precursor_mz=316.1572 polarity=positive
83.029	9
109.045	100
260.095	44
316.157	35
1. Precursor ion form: [M+H]+
2. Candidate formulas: C10H26ClN5O2S (+1.1 ppm), C16H18FN5O (+1.2 ppm), C19H17N5 (+4.8 ppm); 34 CHNOPSFCl formulas within 10 ppm
3. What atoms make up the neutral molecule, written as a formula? C16H18FN5O
4. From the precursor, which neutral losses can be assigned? C4H8 (butene) to 260.095
5. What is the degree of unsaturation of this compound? 10
6. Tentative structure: CC(C)(C)n1cc(C#N)c(NC(=O)NCc2cccc(F)c2)n1
7. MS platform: Bruker timsTOF Pro 2
8. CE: 20/40/60 eV combined
9. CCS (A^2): 179.5
